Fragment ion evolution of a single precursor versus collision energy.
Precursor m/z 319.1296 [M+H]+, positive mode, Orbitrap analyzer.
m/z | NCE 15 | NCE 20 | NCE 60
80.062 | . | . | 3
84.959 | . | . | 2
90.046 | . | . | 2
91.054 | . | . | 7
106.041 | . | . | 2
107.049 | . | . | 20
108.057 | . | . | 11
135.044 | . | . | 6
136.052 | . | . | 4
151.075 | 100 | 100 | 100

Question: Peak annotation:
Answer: 151.075 C9H11O2+; 108.057 C7H8O+; 107.049 C7H7O+
Question: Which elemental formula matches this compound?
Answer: C16H18N2O5
Question: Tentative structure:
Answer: COc1ccc(CNC(=O)c2cc(=O)c(OC)c[nH]2)cc1OC
